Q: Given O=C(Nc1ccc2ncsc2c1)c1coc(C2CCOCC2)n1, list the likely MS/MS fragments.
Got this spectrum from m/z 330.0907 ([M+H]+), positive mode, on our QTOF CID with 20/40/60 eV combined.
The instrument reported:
strong (>30%): 330.0918 [C16H16N3O3S+] 180.0661 [C9H10NO3+] 177.0122 [C8H5N2OS+]
medium (5-30%): 198.0766 152.0712 [C8H10NO2+] 150.0555 [C8H8NO2+] 149.0172 [C7H5N2S+] 124.0762 [C7H10NO+] 122.0605 [C7H8NO+] 94.0659 [C6H8N+]
weak (<5%): 312.0815 [C16H14N3O2S+] 162.0554 [C9H8NO2+] 150.0058 134.0605 [C8H8NO+] 134.0063 [C7H4NS+] 122.0065 106.0657 [C7H8N+] 96.0813 [C6H10N+] 79.0550 77.0392 [C6H5+]
CCS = 188.1
